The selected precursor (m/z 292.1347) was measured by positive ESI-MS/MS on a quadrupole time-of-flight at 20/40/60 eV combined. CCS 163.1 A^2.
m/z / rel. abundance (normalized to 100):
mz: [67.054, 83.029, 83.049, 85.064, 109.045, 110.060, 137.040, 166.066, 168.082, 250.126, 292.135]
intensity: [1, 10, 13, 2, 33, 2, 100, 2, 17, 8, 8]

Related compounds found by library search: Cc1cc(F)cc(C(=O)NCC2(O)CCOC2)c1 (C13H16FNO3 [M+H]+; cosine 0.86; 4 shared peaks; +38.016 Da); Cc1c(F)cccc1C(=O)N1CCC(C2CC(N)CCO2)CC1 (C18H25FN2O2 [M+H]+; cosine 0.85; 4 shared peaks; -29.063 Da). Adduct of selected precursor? [M+H-H2O]+. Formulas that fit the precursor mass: C16H20FNO4 (+1.1 ppm), C12H19N7OS (+2.6 ppm), C10H21FN5O3P (+4.5 ppm), C17H21F2NS (+5.5 ppm), C16H21ClFN3 (-9.1 ppm); 31 CHNOPSFCl formulas within 10 ppm. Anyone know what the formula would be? C16H20FNO4. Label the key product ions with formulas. 168.082 C9H11FNO+; 137.040 C8H6FO+; 109.045 C7H6F+. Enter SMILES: Cc1ccc(F)c(C(=O)N(CCC(=O)O)C2CCOCC2)c1.
